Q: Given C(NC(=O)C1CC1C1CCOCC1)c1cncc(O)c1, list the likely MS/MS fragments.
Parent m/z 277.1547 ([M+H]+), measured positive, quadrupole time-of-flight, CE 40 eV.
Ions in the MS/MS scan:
# 30-100%
108.0450	125.0716
# 5-30%
79.0543	80.0500	81.0704	91.0543	96.0448	109.0653	123.0558	179.0824
# 0-5%
77.0392	83.0491	93.0700	95.0860	97.0654	105.0699	107.0858	151.0512	277.1543
